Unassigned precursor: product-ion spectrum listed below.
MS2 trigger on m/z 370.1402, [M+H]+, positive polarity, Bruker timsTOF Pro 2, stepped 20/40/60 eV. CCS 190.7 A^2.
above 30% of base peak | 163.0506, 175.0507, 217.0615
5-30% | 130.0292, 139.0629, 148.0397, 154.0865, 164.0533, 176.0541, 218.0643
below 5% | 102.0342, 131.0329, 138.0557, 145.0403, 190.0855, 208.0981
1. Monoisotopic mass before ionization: 369.1325
2. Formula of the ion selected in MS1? C19H20N3O5+
3. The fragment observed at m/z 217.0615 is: C11H9N2O3+
4. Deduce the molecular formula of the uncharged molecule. C19H19N3O5
5. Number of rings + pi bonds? 12
6. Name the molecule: N-(2,5-dimethoxyphenyl)-3-(1,4-dioxo-1,2,3,4-tetrahydrophthalazin-2-yl)propanamide
7. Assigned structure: COc1ccc(OC)c(NC(=O)CCn2[nH]c(=O)c3ccccc3c2=O)c1
